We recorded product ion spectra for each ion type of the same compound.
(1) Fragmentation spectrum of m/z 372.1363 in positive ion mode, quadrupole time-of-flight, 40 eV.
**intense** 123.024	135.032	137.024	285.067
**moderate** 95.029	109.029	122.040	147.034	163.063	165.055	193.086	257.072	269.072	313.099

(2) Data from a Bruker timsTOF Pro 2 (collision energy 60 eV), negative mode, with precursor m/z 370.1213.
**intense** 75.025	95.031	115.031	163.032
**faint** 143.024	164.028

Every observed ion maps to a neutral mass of 371.1290 from 372.1363 as [M+H]+; 371.1286 from 370.1213 as [M-H]-.
Question: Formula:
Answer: C19H18FN3O4
Question: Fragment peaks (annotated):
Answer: from the [M+H]+ precursor, 123.024 C7H4FO+, 122.040 C7H5FN+, 95.029 C6H4F+
Question: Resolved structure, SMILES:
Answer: Fc1ccccc1C(=O)Nc1nonc1-c1ccc(OCC)c(OCC)c1
